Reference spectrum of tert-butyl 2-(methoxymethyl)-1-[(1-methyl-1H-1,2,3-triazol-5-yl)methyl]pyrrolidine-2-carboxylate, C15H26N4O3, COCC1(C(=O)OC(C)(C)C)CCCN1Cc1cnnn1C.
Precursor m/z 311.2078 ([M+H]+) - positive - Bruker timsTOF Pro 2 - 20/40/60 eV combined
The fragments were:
[82.066, 17] [84.057, 4] [85.065, 2] [96.081, 23] [110.061, 3] [114.092, 72] [140.071, 3] [144.103, 11] [172.098, 80] [195.114, 5] [227.140, 12] [228.160, 4] [255.146, 100] [311.209, 33]
CCS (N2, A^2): 170.6
